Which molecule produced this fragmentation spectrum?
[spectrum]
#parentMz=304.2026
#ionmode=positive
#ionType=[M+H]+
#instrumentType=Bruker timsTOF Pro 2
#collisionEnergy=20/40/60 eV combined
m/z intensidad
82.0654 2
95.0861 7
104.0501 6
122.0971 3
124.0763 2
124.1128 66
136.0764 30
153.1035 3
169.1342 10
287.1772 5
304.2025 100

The [M+H]+ assignment implies a neutral mass of 304.2026 - 1.0073 = 303.1953 Da.
Formula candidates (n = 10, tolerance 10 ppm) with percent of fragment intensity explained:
C10H25N9S -0.1 ppm, 62%
C14H26FN3O3 -1.6 ppm, 69%
C17H25N3O2 +2.1 ppm, 100%
C10H22FN9O +7.2 ppm, 92%
C14H29N3O2S -9.0 ppm, 69%
C17H25N3O2 (+2.1 ppm, RDBE 7) gives the best fit to the product ions.
Fragment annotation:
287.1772 C17H23N2O2+, loss of ammonia (H3N)
169.1342 C9H17N2O+, loss of C8H9NO
136.0764 C8H10NO+, loss of C9H16N2O
124.1128 C8H14N+, loss of C9H12N2O2
104.0501 C7H6N+, loss of C10H20N2O2
95.0861 C7H11+, loss of C10H15N3O2
Give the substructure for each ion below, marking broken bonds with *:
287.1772 *CCC1(C(=O)NCCc2ccnc(OC)c2)CCCCC1*
169.1342 *NC(=O)C12CCCCC1NCC2
136.0764 *CCc1ccnc(OC)c1
124.1128 *C12CCCCC1NCC2
The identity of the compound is COc1cc(CCNC(=O)C23CCCCC2NCC3)ccn1, formula C17H25N3O2.
